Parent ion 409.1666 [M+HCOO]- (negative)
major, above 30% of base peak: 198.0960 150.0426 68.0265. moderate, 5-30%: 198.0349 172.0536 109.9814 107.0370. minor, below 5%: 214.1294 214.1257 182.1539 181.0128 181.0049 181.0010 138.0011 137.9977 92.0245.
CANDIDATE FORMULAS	C16H24N6O2S (+0.7 ppm), C13H22F2N6O4 (+3.7 ppm), C14H27F3O7 (-6.8 ppm); 72 CHNOPSFCl formulas within 10 ppm
FORMULA	C16H24N6O2S
RDBE	8
SMILES	c1ncn(Cc2nnc(SC(C(=O)NC3CCCCC3)C(C)C)o2)n1
INSTRUMENT	Bruker timsTOF Pro 2
COLLISION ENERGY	60 eV
CCS	192.1
